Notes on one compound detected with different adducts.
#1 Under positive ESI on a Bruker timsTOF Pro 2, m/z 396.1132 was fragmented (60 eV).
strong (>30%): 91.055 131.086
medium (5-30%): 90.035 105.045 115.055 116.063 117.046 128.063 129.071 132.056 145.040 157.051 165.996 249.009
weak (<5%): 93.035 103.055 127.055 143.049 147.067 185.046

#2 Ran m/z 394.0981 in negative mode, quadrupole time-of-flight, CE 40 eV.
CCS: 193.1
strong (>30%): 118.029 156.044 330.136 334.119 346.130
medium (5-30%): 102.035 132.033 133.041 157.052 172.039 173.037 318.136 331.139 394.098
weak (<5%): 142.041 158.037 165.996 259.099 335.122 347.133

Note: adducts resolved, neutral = 395.1059 from 396.1132 as [M+H]+; 395.1054 from 394.0981 as [M-H]-.
1. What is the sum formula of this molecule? C19H17N5O3S
2. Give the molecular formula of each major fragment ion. from the [M+H]+ precursor, 249.009 C9H5N4O3S+, 131.086 C10H11+, 129.071 C10H9+, 116.063 C9H8+, 91.055 C7H7+
3. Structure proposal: C(=O)(c1nc2n(n1)-c1ccccc1S(=O)(=O)N2)N1CCCC1c1ccccc1
